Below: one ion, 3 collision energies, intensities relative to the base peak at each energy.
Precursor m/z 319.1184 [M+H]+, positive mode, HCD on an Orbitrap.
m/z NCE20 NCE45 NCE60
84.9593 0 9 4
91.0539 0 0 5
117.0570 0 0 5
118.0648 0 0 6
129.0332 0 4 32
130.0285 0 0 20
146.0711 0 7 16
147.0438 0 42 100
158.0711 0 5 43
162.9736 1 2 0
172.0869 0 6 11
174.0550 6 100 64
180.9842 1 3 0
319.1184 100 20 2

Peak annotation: 174.0550 C10H8NO2+; 172.0869 C10H10N3+; 158.0711 C9H8N3+; 146.0711 C8H8N3+; 130.0285 C8H4NO+; 129.0332 C9H5O+
Write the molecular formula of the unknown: C18H14N4O2
Compound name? 2-{2-[3-(pyridin-3-yl)-1H-pyrazol-1-yl]ethyl}-2,3-dihydro-1H-isoindole-1,3-dione
Best-matching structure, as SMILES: O=C1c2ccccc2C(=O)N1CCn1ccc(-c2cccnc2)n1
